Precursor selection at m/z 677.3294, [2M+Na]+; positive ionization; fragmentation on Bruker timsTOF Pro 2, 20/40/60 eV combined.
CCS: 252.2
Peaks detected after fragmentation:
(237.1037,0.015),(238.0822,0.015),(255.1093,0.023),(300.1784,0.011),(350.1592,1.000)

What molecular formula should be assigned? C17H21N5O2. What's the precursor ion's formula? C34H42N10NaO4+.
